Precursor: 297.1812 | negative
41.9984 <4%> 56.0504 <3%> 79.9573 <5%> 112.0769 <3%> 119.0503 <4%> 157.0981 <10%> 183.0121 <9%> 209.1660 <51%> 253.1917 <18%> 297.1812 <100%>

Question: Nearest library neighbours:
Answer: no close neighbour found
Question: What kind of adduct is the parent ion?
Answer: [M-H]-
Question: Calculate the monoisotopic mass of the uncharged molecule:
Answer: 298.1893
Question: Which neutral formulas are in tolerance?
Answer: C10H27ClN6O2 (+0.3 ppm), C16H27FN2S (+1.9 ppm), C8H23FN8O3 (+2.6 ppm), C15H26N2O4 (-2.6 ppm); 9 CHNOPSFCl formulas within 5 ppm
Question: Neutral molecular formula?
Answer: C15H26N2O4
Question: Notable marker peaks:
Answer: 41.9984 = cyanate
Question: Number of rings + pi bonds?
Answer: 4
Question: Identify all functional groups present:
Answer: carboxylic acid; amide; tertiary amine
Question: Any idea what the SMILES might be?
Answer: CC1OC(C)C(C(=O)N2CCCN(CC(=O)O)CC2)C1C
Question: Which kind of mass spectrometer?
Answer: Orbitrap ID-X, MSn scans merged into one pseudo-MS2
Question: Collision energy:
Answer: merged NCE 20/40/45/60
